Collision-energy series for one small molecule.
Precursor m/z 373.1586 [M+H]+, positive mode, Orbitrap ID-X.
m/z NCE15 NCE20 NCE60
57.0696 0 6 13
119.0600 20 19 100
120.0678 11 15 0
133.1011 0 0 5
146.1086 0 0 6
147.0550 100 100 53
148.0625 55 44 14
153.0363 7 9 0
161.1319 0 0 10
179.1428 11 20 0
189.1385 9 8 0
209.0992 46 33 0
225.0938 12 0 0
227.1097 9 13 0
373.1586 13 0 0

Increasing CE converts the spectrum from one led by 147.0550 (C8H7N2O+) to one led by 119.0600 (C7H7N2+).
Which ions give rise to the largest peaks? 227.1097 C12H19O2S+; 225.0938 C12H17O2S+; 209.0992 C12H17OS+; 161.1319 C12H17+; 148.0625 C8H8N2O+; 147.0550 C8H7N2O+; 120.0678 C7H8N2+; 119.0600 C7H7N2+. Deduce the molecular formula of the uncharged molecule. C20H24N2O3S. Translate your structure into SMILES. Cc1cc(C(C)(C)C)cc(C)c1S(=O)(=O)N1CC(=O)Nc2ccccc21. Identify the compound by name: 4-(4-tert-butyl-2,6-dimethylphenyl)sulfonyl-1,3-dihydroquinoxalin-2-one.
